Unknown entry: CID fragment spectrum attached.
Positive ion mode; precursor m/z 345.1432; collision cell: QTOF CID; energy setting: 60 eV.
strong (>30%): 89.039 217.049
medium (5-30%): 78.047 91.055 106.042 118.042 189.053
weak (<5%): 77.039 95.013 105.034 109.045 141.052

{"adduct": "[M+H]+", "formula": "C16H19F3N2O3", "smiles": "C1CCC(C(N)=O)CN1C(=O)c1ccc(COCC(F)(F)F)cc1"}
